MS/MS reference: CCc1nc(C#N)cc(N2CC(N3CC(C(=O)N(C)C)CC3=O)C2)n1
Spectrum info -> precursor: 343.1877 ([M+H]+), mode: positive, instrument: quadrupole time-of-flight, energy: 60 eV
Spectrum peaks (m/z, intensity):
| m/z | Relative |
| --- | --- |
| 72.045 | 234 |
| 78.035 | 357 |
| 79.030 | 649 |
| 94.066 | 131 |
| 100.077 | 126 |
| 104.025 | 264 |
| 105.046 | 828 |
| 106.041 | 999 |
| 122.061 | 186 |
| 132.057 | 933 |
| 140.072 | 203 |
| 144.056 | 145 |
| 161.083 | 720 |
| 171.068 | 124 |
| 172.075 | 132 |
| 187.099 | 445 |
Ion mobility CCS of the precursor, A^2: 188.1
